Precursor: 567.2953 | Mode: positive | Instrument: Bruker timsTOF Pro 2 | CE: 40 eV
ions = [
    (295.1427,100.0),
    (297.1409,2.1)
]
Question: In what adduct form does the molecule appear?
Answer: [2M+Na]+
Question: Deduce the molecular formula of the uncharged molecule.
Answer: C16H20N2O2
Question: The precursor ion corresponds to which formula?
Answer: C32H40N4NaO4+
Question: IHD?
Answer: 8
